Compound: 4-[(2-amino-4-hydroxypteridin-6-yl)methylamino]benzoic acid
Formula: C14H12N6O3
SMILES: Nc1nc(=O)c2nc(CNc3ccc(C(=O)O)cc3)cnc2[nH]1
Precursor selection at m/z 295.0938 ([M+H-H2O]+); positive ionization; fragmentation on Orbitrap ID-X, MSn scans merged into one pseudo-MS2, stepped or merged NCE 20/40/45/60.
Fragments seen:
295.0938:100
176.0565:94
65.0385:77
120.0441:73
108.0553:66
81.0445:65
106.0397:61
79.0289:43
92.0494:40
124.0503:21
54.0338:20
69.0082:12
134.0348:9
